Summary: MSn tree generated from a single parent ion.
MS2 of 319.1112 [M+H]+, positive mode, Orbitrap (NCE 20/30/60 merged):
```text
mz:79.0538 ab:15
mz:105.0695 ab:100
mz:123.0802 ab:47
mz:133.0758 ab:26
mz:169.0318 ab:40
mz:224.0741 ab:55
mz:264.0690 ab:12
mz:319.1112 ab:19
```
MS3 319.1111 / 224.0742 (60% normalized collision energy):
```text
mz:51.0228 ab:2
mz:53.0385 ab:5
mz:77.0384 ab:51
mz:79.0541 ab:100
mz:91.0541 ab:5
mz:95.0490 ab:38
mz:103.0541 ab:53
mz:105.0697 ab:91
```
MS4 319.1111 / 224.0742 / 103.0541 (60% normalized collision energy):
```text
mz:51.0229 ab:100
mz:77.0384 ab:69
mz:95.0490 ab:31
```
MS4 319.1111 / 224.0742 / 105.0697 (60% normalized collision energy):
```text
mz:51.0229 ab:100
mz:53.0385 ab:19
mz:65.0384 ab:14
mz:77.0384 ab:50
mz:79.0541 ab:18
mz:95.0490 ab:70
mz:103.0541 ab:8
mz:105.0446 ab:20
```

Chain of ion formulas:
C16H19N2O3S+, minus C5H5NO gives C11H14NO2S+, minus C3H7NO2S gives C8H7+
C16H19N2O3S+, minus C5H5NO gives C11H14NO2S+, minus C3H5NO2S gives C8H9+
formula	C16H18N2O3S
smiles	Cc1ccc(C)c(S(=O)(=O)N2CC(Oc3ccncc3)C2)c1
